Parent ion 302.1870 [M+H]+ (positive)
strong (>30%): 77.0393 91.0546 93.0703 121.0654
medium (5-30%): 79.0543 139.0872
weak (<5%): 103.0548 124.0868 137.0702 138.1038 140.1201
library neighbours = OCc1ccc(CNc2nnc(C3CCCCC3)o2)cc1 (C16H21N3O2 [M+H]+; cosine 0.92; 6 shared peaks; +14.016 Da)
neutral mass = 301.1790
formula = C17H23N3O2
smiles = Cc1nnc(C2CCCN(Cc3ccc(CO)cc3)C2C)o1
instrument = Bruker timsTOF Pro 2
collision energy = 40 eV
ccs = 177.6
